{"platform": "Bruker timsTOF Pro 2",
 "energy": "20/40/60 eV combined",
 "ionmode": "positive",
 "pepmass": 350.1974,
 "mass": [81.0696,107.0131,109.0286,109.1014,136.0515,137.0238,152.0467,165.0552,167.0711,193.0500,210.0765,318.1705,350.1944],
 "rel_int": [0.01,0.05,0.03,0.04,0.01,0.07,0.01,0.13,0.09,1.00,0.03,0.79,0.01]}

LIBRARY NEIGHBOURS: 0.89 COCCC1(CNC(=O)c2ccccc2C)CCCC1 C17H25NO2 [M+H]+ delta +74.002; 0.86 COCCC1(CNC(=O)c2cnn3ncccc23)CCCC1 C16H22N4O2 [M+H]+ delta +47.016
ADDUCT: [M+H]+
FORMULA: C19H27NO5
FRAGMENTS: 318.1705 C18H24NO4+; 193.0500 C10H9O4+; 167.0711 C9H11O3+; 165.0552 C9H9O3+; 137.0238 C7H5O3+
SMILES: COc1cc(C(=O)NCC2(OC)CCC(C)CC2)cc2c1OCCO2
